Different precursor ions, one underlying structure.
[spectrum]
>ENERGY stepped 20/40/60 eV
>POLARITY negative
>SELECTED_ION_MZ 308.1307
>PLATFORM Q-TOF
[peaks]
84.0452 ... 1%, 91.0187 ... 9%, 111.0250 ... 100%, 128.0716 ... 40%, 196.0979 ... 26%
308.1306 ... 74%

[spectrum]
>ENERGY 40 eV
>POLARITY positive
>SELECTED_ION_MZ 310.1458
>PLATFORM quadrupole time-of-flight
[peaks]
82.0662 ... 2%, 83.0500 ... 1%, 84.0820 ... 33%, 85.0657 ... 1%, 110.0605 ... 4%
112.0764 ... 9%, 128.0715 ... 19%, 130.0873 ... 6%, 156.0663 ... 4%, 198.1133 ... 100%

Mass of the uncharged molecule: 309.1380 from 308.1307 as [M-H]-; 309.1385 from 310.1458 as [M+H]+.
Question: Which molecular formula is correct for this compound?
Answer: C16H20FNO4
Question: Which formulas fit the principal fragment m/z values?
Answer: from the [M+H]+ precursor, 130.0873 C6H12NO2+; 128.0715 C6H10NO2+; 112.0764 C6H10NO+; 110.0605 C6H8NO+; 84.0820 C5H10N+
Question: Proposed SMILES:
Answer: CC1(C(=O)O)CCN(C(=O)CCCOc2cccc(F)c2)C1
Question: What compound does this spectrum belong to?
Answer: 1-[4-(3-fluorophenoxy)butanoyl]-3-methylpyrrolidine-3-carboxylic acid
